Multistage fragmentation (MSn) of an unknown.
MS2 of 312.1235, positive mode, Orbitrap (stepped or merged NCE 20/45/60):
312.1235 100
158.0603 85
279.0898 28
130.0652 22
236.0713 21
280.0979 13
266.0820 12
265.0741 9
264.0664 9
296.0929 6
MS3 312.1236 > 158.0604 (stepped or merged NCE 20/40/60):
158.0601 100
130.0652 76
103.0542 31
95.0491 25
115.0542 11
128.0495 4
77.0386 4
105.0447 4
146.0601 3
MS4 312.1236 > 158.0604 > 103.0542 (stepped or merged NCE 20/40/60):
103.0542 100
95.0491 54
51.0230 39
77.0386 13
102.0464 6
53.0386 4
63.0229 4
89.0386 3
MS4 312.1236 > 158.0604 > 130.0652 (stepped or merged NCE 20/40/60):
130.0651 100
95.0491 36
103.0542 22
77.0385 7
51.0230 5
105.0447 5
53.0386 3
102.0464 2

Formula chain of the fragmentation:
C18H18NO4+ -(C8H10O3)-> C10H8NO+ -(C2HNO)-> C8H7+
C18H18NO4+ -(C8H10O3)-> C10H8NO+ -(CO)-> C9H8N+
Precursor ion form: [M+H]+
Which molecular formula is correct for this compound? C18H17NO4
Assign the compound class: Indoles and derivatives / Indolines
Elucidated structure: O(C)c1cc(OC)cc(OC)c1C=C1C(=O)Nc2ccccc21
